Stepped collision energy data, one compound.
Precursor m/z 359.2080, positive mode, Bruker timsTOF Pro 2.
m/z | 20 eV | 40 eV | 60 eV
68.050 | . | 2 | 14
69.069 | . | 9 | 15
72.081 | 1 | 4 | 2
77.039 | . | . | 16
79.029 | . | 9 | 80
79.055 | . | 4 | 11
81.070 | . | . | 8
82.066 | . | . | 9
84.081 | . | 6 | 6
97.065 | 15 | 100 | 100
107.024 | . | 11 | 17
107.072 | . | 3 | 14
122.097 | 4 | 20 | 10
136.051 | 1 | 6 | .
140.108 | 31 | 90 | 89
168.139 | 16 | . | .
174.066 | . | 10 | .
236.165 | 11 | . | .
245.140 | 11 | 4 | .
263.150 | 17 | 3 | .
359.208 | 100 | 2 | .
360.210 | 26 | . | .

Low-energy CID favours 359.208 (C19H27N4O3+), whereas high-energy CID favours 97.065 (C6H9O+).
{"adduct": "[M+H]+", "fragments": "263.150 C13H19N4O2+; 245.140 C13H17N4O+; 236.165 C14H22NO2+; 168.139 C10H18NO+; 140.108 C8H14NO+; 122.097 C8H12N+; 107.024 C5H3N2O+; 97.065 C6H9O+", "formula": "C19H26N4O3", "smiles": "CC1(C)CN(C(=O)C2CC2(C)C)CC2(CN(C(=O)c3cnccn3)C2)O1"}
